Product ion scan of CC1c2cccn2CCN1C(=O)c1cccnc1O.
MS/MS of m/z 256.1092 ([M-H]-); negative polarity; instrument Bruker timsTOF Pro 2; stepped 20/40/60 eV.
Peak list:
256.1093 100
163.0519 90
136.0404 4
94.0304 73
93.0222 4
92.0511 6
92.0148 2
